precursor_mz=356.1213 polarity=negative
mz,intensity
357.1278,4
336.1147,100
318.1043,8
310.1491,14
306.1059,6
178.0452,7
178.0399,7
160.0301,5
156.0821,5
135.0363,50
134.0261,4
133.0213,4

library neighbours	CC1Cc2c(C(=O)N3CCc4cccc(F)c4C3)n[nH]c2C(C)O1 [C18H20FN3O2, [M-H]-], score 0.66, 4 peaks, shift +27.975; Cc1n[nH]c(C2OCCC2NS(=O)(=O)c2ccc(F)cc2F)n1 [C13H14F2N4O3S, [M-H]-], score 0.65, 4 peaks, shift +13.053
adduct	[M-H]-
formula	C19H17F2N3O2
precursor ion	C19H16F2N3O2-
fragments	336.1147 C19H15FN3O2-, 318.1043 C19H13FN3O-, 160.0301 C8H3FN3-, 156.0821 C11H10N-, 135.0363 C7H4FN2-
smiles	c12cc(F)cc(C(=O)N3CC(c4ccccc4)C(F)(CO)C3)c1nc[nH]2
instrument	Bruker timsTOF Pro 2
collision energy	stepped 20/40/60 eV
ccs	268.5
